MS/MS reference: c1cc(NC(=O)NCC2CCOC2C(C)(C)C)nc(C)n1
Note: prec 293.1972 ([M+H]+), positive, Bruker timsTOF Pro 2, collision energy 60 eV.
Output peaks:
MZ	height
69.045	372
93.045	195
95.025	25
110.072	999
136.051	92
Collision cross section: 180.7
